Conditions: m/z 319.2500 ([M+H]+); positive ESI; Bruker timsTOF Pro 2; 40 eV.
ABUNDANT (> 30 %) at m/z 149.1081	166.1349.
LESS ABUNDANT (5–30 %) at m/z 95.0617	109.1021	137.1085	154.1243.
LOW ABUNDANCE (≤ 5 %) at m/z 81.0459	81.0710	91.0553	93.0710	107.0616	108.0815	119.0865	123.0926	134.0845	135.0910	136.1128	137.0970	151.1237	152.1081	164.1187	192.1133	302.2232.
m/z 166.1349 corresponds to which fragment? C9H16N3+. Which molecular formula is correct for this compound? C18H30N4O. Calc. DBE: 6. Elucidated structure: CC1(C)Cc2[nH]ncc2CN(C(=O)C2CCCCCCC2N)C1.
